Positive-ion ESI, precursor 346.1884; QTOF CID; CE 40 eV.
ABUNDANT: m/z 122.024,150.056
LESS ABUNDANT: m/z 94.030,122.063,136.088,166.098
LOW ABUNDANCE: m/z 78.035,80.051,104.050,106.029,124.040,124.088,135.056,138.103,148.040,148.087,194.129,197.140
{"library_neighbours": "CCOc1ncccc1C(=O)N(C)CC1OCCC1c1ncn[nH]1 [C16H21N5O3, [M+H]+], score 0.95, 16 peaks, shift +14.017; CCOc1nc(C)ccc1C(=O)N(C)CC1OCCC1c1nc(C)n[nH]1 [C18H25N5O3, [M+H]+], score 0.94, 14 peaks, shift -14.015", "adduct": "[M+H]+", "neutral_mass": "345.1801", "formula": "C17H23N5O3", "fragments": "166.098 C8H12N3O+; 150.056 C8H8NO2+; 136.088 C7H10N3+; 124.088 C6H10N3+; 124.040 C6H6NO2+; 122.024 C6H4NO2+; 94.030 C5H4NO+", "groups": "amide; pyridine", "smiles": "CCOc1ncccc1C(=O)N(C)CC1OCCC1c1nc(C)n[nH]1"}
